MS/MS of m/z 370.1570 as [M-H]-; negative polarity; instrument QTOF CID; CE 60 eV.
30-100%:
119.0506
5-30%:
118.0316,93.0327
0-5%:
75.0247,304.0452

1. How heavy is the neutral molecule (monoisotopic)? 371.1645
2. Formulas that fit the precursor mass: C20H22FN3O3 (-0.7 ppm), C14H28Cl2FN5O (-3.3 ppm), C10H26ClN9O2S (+6.5 ppm), C21H20F3N3 (+9.0 ppm), C15H28F3N3S2 (-9.2 ppm); 70 CHNOPSFCl formulas within 10 ppm
3. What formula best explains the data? C20H22FN3O3
4. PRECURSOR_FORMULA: C20H21FN3O3-
5. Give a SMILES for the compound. CC(NC(=O)N1CCN(C(=O)c2cccc(F)c2)CC1)c1cccc(O)c1
